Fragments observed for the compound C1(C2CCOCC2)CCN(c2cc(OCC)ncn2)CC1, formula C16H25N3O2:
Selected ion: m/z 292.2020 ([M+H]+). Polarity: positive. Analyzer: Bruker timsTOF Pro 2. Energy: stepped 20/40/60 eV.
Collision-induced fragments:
Short (below 5%) | 178.0979	150.0666	138.0666
Medium (5-30%) | 124.0509	220.1338
Tall (above 30% of base peak) | 292.2036	264.1710
